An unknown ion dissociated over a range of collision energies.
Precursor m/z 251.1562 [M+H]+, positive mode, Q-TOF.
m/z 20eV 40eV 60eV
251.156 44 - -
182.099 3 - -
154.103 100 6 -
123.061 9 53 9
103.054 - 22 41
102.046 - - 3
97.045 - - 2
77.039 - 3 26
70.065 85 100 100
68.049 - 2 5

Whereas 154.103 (C9H13FN+) is the most intense fragment under gentle conditions, 70.065 (C4H8N+) prevails under harsh ones.
Exercise: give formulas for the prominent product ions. 154.103 C9H13FN+, 123.061 C8H8F+, 103.054 C8H7+, 77.039 C6H5+, 70.065 C4H8N+
Which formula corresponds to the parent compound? C14H19FN2O
Give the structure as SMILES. c1cccc(CCN(C)C(=O)C2CCCN2)c1F
